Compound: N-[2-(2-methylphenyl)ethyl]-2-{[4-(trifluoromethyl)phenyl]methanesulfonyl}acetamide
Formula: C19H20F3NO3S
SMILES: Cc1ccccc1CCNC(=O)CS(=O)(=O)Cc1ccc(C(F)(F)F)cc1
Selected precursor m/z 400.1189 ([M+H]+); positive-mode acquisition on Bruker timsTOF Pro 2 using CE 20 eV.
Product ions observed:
119.086 100 C9H11+
135.061 10
159.042 36 C8H6F3+
162.092 7 C10H12NO+
224.075 4
276.112 7
277.120 32
289.023 9
296.145 10
300.120 5
316.151 14
320.126 9
336.158 10
362.102 3 C19H18F2NO2S+
382.108 4 C19H19F3NO2S+
400.119 72 C19H21F3NO3S+
